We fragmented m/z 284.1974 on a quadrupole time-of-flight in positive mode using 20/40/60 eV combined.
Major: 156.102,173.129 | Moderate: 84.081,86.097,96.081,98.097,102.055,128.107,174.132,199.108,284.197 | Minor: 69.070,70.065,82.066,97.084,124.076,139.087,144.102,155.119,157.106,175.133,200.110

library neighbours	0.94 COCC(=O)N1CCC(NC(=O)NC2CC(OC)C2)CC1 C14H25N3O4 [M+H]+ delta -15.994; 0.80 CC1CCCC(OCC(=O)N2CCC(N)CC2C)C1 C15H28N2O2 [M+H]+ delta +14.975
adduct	[M+H]+
formula	C14H25N3O3
fragments	199.108 C9H15N2O3+, 173.129 C8H17N2O2+, 156.102 C8H14NO2+, 128.107 C7H14NO+, 102.055 C4H8NO2+, 98.097 C6H12N+, 96.081 C6H10N+, 86.097 C5H12N+
rdbe	4
smiles	COCC(=O)N1CCC(NC(=O)NC2CCCC2)CC1
